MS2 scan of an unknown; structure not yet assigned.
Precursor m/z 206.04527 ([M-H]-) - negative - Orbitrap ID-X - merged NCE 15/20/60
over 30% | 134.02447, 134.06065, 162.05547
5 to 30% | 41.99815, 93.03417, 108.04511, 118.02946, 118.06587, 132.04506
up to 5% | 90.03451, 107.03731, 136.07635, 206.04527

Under [M-H]-, neutral M equals 206.04527 + 1.0073 = 207.0525 Da.
Candidates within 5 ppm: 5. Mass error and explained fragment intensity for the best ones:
C5H10ClN5O2 +1.2 ppm, 18%
C8H11F2NOS -1.9 ppm, 44%
C10H9NO4 -3.0 ppm, 100%
For C10H9NO4, m/z 162.05547 corresponds to C9H8NO2-; C8H11F2NOS offers no such fragment.
C10H9NO4 explains the most fragment signal, so it is taken as the formula (-3.0 ppm, 7 rings plus double bonds).
So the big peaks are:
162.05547 C9H8NO2-, loss of carbon dioxide (CO2)
134.06065 C8H8NO-, loss of C2O3
134.02447 C7H4NO2-, loss of C3H4O2
132.04506 C8H6NO-, loss of C2H2O3
118.02946 C7H4NO-, loss of C3H4O3
108.04511 C6H6NO-, loss of C4H2O3
41.99815 CNO-, loss of C9H8O3; cyanate
Formula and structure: C10H9NO4; CC(C(=O)O)n1c(=O)oc2ccccc21
